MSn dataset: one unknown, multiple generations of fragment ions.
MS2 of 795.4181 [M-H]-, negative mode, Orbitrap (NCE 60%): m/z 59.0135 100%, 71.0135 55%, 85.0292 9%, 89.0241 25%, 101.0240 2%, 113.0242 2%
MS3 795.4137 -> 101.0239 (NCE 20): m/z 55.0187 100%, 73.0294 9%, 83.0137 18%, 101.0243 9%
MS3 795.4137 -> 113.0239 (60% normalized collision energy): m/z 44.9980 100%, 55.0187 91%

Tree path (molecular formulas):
C41H63O15- -(C37H58O12)-> C4H5O3-
C41H63O15- -(C36H58O12)-> C5H5O3-
{"formula": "C41H64O15", "class": "Terpene glycosides", "name": "Dianchinenoside B", "smiles": "CC1(C)CCC2(C(=O)OC3OC(CO)C(O)C(O)C3O)C(O)CC3(C)C(=CCC4C5(C)CCC(OC6OCC(O)C(O)C6O)C(C)(C(=O)O)C5CCC43C)C2C1"}
